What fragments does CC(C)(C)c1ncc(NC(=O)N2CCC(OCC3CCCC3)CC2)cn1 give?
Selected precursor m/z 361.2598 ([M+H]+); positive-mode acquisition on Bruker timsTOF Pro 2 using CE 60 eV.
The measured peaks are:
moz = [95.025,122.037,135.045,137.072,148.052,151.088,162.067,163.075,178.098];
abundance = [21,172,105,88,246,31,174,625,999];
label = ["","C5H4N3O+","C8H7O2+","C7H9N2O+","C7H6N3O+","C8H11N2O+","C8H8N3O+","C10H11O2+","C9H12N3O+"]
